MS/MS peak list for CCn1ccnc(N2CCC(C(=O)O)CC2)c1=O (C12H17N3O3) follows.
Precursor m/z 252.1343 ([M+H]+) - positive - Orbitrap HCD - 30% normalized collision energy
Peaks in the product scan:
252.134 (13), 234.124 (95), 216.113 (9), 206.129 (100), 206.093 (2), 204.113 (5), 188.082 (4), 178.098 (10), 166.098 (2), 152.082 (72), 140.082 (8), 95.049 (7)
